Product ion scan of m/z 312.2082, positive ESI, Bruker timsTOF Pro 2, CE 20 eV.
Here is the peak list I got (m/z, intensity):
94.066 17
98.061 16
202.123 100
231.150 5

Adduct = [M+H]+
Candidate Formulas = C11H27ClFN7 (+2.8 ppm), C13H27F2N3O3 (-3.6 ppm), C19H25N3O (+3.7 ppm); 14 CHNOPSFCl formulas within 10 ppm
Formula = C19H25N3O
Fragments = 202.123 C13H16NO+, 98.061 C5H8NO+, 94.066 C6H8N+
Smiles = Cn1cccc1CNC(=O)N1CCCC1CCc1ccccc1
